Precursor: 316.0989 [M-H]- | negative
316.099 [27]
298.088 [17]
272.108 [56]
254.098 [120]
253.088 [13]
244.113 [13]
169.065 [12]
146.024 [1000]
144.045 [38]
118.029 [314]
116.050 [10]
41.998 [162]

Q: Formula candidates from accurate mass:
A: C13H21ClN3O2P (+0.6 ppm), C8H18F2N5O4P (-0.9 ppm), C20H15NO3 (+3.1 ppm), C11H20N5O2PS (-4.3 ppm), C18H12FN5 (-4.7 ppm); 28 CHNOPSFCl formulas within 5 ppm
Q: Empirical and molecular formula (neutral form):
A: C20H15NO3
Q: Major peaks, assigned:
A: 272.108 C19H14NO-; 254.098 C19H12N-; 146.024 C8H4NO2-; 144.045 C9H6NO-; 41.998 CNO-
Q: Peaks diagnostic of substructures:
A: 41.998 = cyanate
Q: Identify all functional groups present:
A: lactam, ketone, alcohol, benzene ring
Q: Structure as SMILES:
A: O=C(CC1(O)C(=O)Nc2ccccc21)c1ccc2ccccc2c1
Q: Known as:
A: 3-hydroxy-3-[2-(2-naphthyl)-2-oxoethyl]-1,3-dihydro-2H-indol-2-one
Q: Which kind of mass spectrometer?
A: Orbitrap ID-X
Q: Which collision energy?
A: stepped or merged NCE 15/20/60
